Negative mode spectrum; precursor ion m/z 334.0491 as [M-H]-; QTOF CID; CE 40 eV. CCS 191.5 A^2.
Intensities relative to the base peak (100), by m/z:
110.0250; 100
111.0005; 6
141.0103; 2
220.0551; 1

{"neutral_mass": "335.0561", "candidate_formulas": "C7H16ClF2N7S2 (-0.4 ppm), C16H14ClNO5 (+1.0 ppm), C16H10N5O2P (-2.5 ppm), C10H9F4N7S (-3.7 ppm); 94 CHNOPSFCl formulas within 10 ppm", "formula": "C16H14ClNO5", "smiles": "c1cc(C2OCCC2NC(=O)c2cc(C(=O)O)co2)ccc1Cl"}
